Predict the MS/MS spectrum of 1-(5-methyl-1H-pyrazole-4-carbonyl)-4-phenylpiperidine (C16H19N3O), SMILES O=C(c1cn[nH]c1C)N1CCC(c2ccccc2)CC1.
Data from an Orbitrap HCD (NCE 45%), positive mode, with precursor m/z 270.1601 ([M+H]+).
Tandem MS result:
84.080 5
91.054 8
109.039 100
117.070 5
145.101 6
162.128 23
